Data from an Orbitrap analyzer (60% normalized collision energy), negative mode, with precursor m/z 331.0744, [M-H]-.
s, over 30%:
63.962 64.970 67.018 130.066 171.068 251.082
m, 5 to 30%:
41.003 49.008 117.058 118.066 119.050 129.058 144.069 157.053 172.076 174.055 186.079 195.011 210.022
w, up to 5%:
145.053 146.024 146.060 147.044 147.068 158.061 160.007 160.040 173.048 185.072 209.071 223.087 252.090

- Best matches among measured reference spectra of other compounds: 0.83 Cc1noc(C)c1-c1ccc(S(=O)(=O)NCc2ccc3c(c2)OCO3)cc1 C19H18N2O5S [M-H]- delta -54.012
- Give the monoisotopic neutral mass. 332.0831
- Formulas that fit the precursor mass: C10H17N6O3PS (-1.1 ppm), C9H21N2O7PS (+2.9 ppm), C16H16N2O4S (-4.2 ppm), C10H15F3N2O7 (-4.4 ppm), C13H26Cl2OS2 (+4.4 ppm); 44 CHNOPSFCl formulas within 5 ppm
- Formula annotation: C16H16N2O4S
- Annotated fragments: 67.018 C4H3O-; 64.970 HO2S-; 63.962 O2S-
- SMILES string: Cc1noc(C)c1-c1ccc(S(=O)(=O)NCc2ccco2)cc1
- Compound: 4-(3,5-DIMETHYL-1,2-OXAZOL-4-YL)-N-[(FURAN-2-YL)METHYL]BENZENE-1-SULFONAMIDE
